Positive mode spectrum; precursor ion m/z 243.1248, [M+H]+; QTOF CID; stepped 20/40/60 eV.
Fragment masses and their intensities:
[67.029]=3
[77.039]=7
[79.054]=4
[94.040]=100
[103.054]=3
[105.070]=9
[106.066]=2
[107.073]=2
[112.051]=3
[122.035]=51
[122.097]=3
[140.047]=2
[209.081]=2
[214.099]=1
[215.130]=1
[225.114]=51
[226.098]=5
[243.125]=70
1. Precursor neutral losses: H2O (water) to 225.114
2. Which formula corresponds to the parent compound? C13H14N4O
3. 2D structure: O=C(Nc1cc(C)cc(C)c1)c1nccnc1N
